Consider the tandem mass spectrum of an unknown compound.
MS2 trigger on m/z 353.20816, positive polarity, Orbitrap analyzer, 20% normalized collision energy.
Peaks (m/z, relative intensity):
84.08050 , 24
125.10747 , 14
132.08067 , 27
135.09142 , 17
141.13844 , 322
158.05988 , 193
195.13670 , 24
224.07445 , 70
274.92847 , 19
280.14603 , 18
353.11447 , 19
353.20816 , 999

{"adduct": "[M+H]+", "formula": "C19H24N6O", "groups": "tertiary amine; benzene ring; piperazine; pyrazole; pyrimidine", "smiles": "CCN1CCN(Cc2nc3c(cnn3-c3ccccc3)c(=O)[nH]2)CC1C"}
